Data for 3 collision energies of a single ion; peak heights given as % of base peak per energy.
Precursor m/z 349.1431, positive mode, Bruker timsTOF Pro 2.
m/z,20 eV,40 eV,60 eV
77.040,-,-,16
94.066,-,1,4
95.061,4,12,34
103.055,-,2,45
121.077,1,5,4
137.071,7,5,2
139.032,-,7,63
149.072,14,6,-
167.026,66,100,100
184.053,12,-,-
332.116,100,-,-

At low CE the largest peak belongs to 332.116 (C17H19ClN3O2+); by high CE, 167.026 (C9H8ClO+) is largest.
Adduct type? [M+H]+
Suggest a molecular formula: C17H21ClN4O2
2D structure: Cc1cc(Cl)c(C(=O)NCC(Cc2cnn(C)c2)C(N)=O)cc1C
